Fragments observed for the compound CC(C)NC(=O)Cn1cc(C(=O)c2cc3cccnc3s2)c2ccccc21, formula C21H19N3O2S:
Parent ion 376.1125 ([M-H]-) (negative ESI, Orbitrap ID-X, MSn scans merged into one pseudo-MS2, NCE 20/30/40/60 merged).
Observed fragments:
{56.9801, 12.8} {57.9754, 5.9} {128.0499, 100.0} {134.0064, 53.8}(C7H4NS-) {172.0391, 6.2}
{263.0636, 68.2}(C16H11N2S-) {291.0583, 86.2}(C17H11N2OS-) {376.1112, 7.1}(C21H18N3O2S-)
